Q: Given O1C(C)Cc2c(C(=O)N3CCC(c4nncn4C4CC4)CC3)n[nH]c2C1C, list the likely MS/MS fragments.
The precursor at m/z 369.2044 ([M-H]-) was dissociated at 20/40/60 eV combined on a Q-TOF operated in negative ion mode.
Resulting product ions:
325.177	100.0
369.205	34.5
285.149	19.5
107.061	9.0
151.096	2.5
